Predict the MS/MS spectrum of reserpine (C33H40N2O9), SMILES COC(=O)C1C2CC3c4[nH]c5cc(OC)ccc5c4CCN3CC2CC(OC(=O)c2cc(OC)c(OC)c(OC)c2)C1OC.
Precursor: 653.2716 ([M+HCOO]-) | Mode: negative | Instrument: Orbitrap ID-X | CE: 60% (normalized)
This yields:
ions <- data.frame(mz = c(153.0550, 137.0237, 211.0603, 152.0471, 155.0343, 181.0134, 123.0081, 109.0290, 44.9977, 380.1730, 122.0002, 49.0079, 197.0445, 137.9951, 196.0369, 138.0314, 198.0788, 182.0212, 236.0943, 166.9978),
  relInt = c(100, 77, 65, 23, 14, 13, 13, 10, 9, 9, 9, 9, 9, 9, 8, 7, 6, 6, 6, 5),
  label = c("C8H9O3-", NA, "C10H11O5-", "C8H8O3-", "C7H7O4-", NA, NA, "C6H5O2-", "CHO2-", NA, NA, "C4H-", "C9H9O5-", NA, "C9H8O5-", "C7H6O3-", NA, NA, NA, NA))
